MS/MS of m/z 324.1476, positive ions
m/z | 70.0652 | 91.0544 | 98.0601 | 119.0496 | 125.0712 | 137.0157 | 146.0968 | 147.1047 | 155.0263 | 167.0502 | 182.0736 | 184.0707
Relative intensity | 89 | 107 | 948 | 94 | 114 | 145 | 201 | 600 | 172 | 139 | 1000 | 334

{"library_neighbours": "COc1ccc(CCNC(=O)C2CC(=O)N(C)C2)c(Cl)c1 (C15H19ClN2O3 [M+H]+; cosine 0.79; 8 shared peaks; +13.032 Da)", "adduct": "[M+H]+", "formula": "C16H22ClN3O2", "fragments": "182.0736 C10H13ClN+, 147.1047 C10H13N+, 98.0601 C5H8NO+", "diagnostic_ions": "91.0544 = benzyl/tropylium, 70.0652 = pyrrolinium (proline/pyrrolidine immonium)", "smiles": "C1CC(=O)N(CC(=O)NC(CN(C)C)c2ccc(Cl)cc2)C1", "instrument": "Bruker timsTOF Pro 2", "collision_energy": "40 eV", "ccs": "177.3"}
